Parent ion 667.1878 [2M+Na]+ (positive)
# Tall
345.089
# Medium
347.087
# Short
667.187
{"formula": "C15H18N2O4S", "instrument": "Bruker timsTOF Pro 2", "collision_energy": "20/40/60 eV combined", "ccs": "236.6"}
